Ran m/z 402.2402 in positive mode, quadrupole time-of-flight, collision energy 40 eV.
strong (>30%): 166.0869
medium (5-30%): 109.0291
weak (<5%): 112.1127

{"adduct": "[M+H]+", "candidate_formulas": "C16H37Cl2N5O2 (+1.2 ppm), C20H36FN3S2 (-1.4 ppm), C22H31N3O4 (+3.7 ppm); 59 CHNOPSFCl formulas within 10 ppm", "formula": "C22H31N3O4", "precursor_ion": "C22H32N3O4+", "fragments": "166.0869 C9H12NO2+, 112.1127 C7H14N+, 109.0291 C6H5O2+", "name": "2-methyl-N-{2-[N-methyl-1-(2-methylfuran-3-yl)formamido]ethyl}-N-[2-(piperidin-1-yl)ethyl]furan-3-carboxamide", "smiles": "Cc1occc1C(=O)N(C)CCN(CCN1CCCCC1)C(=O)c1ccoc1C"}
